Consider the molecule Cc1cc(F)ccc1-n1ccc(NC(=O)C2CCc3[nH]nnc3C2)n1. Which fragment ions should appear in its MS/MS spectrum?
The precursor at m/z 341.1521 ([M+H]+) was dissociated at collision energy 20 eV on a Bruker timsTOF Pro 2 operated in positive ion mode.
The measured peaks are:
Faint at m/z 96.0815, 175.0670.
Moderate at m/z 192.0938, 94.0660, 122.0611, 285.1153, 202.0787, 323.1433.
Intense at m/z 218.0730, 295.1357, 313.1462, 341.1525.
CCS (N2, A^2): 186.3
